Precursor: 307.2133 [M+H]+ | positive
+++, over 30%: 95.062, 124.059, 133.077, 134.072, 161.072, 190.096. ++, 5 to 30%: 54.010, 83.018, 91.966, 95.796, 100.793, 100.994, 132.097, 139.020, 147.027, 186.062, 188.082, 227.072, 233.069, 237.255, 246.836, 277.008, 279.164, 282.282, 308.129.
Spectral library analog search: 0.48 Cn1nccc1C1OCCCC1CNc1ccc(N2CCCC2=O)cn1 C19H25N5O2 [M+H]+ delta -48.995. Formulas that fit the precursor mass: C16H26N4O2 (+1.5 ppm), C16H34OS2 (+3.0 ppm), C15H31ClN2O2 (-4.5 ppm), C15H30O6 (+5.8 ppm), C13H30N4O2S (-9.5 ppm); 11 CHNOPSFCl formulas within 10 ppm. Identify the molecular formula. C16H26N4O2. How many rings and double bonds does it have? 6. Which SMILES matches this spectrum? CC(C)OC1CC(NC2CCC(=O)NC2c2ccnn2C)C1. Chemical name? (5R,6R)-6-(1-methyl-1H-pyrazol-5-yl)-5-{[3-(propan-2-yloxy)cyclobutyl]amino}piperidin-2-one. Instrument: Bruker timsTOF Pro 2. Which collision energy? 40 eV. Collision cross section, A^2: 201.3.
